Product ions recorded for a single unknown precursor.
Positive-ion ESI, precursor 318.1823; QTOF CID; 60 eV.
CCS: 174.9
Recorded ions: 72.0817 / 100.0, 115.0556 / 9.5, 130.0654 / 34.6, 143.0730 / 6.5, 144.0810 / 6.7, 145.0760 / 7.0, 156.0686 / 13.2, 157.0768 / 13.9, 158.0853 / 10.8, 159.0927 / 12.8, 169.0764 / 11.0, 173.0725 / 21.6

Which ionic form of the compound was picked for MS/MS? [M+H]+
Computed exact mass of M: 317.1739
Major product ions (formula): 173.0725 C10H9N2O+, 130.0654 C9H8N+, 72.0817 C4H10N+
Single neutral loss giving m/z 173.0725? C7H15NO2
Formula: C17H23N3O3
Please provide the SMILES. O1CCOCC1C(=O)Nc1ccc2ccn(CCN(C)C)c2c1
Record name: N-{1-[2-(dimethylamino)ethyl]-1H-indol-6-yl}-1,4-dioxane-2-carboxamide
